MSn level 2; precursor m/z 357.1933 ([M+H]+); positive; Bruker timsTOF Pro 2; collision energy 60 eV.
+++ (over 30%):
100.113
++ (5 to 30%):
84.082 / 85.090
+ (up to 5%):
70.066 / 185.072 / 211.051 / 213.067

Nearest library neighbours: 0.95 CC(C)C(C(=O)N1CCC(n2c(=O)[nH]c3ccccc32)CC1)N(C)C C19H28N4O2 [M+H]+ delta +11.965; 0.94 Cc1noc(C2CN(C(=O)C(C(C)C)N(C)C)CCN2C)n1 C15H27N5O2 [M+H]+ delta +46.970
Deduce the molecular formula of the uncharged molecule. C19H24N4O3
Fragment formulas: 211.051 C12H7N2O2+, 100.113 C6H14N+, 85.090 C5H11N+, 84.082 C5H10N+, 70.066 C4H8N+
Seeing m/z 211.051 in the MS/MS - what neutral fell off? C7H18N2O
SMILES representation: O=C(N)c1cccc(Oc2ccc(NC(=O)C(C(C)C)N(C)C)cn2)c1
